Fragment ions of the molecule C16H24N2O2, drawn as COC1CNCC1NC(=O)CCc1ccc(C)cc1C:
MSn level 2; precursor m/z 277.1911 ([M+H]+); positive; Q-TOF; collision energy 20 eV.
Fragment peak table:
Peak: 68.0498 / 12 (C4H6N+), Peak: 85.0760 / 3 (C4H9N2+), Peak: 100.0761 / 12 (C5H10NO+), Peak: 117.1029 / 42 (C5H13N2O+), Peak: 119.0859 / 14 (C9H11+), Peak: 133.1015 / 2 (C10H13+), Peak: 161.0969 / 3 (C11H13O+), Peak: 178.1236 / 3 (C11H16NO+), Peak: 245.1659 / 24 (C15H21N2O+), Peak: 277.1920 / 100 (C16H25N2O2+)
CCS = 164.8
